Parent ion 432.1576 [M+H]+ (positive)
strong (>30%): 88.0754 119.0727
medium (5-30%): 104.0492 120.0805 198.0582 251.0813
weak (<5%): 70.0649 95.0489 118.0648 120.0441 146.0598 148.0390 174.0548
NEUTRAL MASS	431.1515
CANDIDATE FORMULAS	C21H25N3O5S (-2.7 ppm), C19H24F3N3O3S (+3.0 ppm), C24H27ClFNOS (+4.0 ppm); 93 CHNOPSFCl formulas within 5 ppm
FORMULA	C21H25N3O5S
FRAGMENTS	198.0582 C9H12NO2S+; 120.0805 C8H10N+; 119.0727 C8H9N+; 104.0492 C7H6N+; 88.0754 C4H10NO+
NAME	2-[(methylsulfonyl)anilino]-N-[2-(4-morpholinylcarbonyl)phenyl]propanamide
SMILES	CC(C(=O)Nc1ccccc1C(=O)N1CCOCC1)N(c1ccccc1)S(C)(=O)=O
INSTRUMENT	Orbitrap ID-X
COLLISION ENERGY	60% (normalized)
